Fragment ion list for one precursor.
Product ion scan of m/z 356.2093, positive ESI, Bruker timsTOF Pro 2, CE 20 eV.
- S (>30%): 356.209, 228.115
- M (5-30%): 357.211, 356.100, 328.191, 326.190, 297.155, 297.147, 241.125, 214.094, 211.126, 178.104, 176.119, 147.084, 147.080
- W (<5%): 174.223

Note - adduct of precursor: [M+H]+
Monoisotopic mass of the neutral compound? 355.2008
Give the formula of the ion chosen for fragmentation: C19H26N5O2+
Dominant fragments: 328.191 C18H24N4O2+, 297.147 C17H19N3O2+, 228.115 C13H14N3O+
Neutral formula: C19H25N5O2
Resolved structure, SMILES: N1(Cc2ccccc2NC(=O)c2ccn(CC)n2)CCCC(C(N)=O)C1
